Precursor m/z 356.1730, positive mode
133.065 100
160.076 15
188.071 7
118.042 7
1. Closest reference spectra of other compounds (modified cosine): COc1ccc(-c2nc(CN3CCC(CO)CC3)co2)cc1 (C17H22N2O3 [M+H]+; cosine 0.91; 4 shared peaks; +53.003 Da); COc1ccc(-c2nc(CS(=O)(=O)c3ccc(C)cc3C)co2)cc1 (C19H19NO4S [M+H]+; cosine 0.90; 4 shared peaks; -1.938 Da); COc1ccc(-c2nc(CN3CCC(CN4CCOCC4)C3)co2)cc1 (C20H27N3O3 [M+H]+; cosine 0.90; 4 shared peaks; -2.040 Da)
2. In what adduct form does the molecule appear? [M+H]+
3. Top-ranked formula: C18H21N5O3
4. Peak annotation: 188.071 C11H10NO2+, 160.076 C10H10NO+
5. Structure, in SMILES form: COc1ccc(-c2nc(CN3CC(OC)C(c4c[nH]nn4)C3)co2)cc1
6. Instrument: Bruker timsTOF Pro 2
7. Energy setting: 40 eV
